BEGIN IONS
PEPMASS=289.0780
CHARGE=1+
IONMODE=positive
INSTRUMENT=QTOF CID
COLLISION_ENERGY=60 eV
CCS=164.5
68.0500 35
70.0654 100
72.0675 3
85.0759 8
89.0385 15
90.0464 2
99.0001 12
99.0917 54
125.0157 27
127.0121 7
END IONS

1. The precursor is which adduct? [M+H]+
2. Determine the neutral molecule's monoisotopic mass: 288.0699
3. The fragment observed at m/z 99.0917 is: C5H11N2+
4. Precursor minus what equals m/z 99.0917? C7H7ClO2S
5. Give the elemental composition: C12H17ClN2O2S
6. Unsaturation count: 5
7. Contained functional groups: secondary amine; sulfonamide; benzene ring; pyrrolidine; aryl chloride
8. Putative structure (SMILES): c1(C)ccc(Cl)cc1S(=O)(=O)N(C)C1CCNC1
9. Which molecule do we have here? 5-chloro-N,2-dimethyl-N-(pyrrolidin-3-yl)benzene-1-sulfonamide
